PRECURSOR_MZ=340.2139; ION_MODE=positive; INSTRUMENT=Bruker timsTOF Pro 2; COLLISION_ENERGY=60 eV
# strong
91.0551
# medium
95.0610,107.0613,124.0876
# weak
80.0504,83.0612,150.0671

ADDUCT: [M+H]+
FORMULA: C19H25N5O
SMILES: Cc1nccc(CNC(=O)NC2CCN(Cc3ccccc3)CC2)n1
NAME: 1-(1-benzylpiperidin-4-yl)-3-[(2-methylpyrimidin-4-yl)methyl]urea
